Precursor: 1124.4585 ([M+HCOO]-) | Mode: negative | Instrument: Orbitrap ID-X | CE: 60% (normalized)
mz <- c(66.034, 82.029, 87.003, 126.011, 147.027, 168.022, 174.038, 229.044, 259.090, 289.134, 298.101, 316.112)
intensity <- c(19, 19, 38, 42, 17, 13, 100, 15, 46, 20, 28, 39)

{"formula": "C57H70ClN7O10S", "fragments": "298.101 C16H16N3OS-; 259.090 C14H15N2OS-; 126.011 C6H5ClN-; 82.029 C4H4NO-; 66.034 C4H4N-", "smiles": "CC(=O)N1c2ccc(-c3ccc(C(=O)NCCOCCOCCOCCOCC(=O)NC(C(=O)N4CC(O)CC4C(=O)NCc4ccc(-c5scnc5C)cc4)C(C)(C)C)cc3)cc2C(Nc2ccc(Cl)cc2)CC1C", "name": "MZP-55"}
